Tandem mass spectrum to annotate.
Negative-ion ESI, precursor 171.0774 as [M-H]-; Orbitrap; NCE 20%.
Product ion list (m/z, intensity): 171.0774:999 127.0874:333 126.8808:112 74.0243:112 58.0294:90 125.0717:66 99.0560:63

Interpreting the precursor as [M-H]- gives M = 171.0774 + 1.0073, i.e. 172.0847 Da.
Exactly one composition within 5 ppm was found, C7H12N2O3, at -0.7 ppm and RDBE 3.
Interpretation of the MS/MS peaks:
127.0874 C6H11N2O-, loss of carbon dioxide (CO2)
125.0717 C6H9N2O-, loss of formic acid (or H2O + CO) (CH2O2)
99.0560 C4H7N2O-, loss of C3H4O2
74.0243 C2H4NO2-, loss of C5H7NO; glycinate
58.0294 C2H4NO-, loss of C5H7NO2
Final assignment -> H-pro-gly-oh, C7H12N2O3, O=C(O)CNC(=O)C1CCCN1
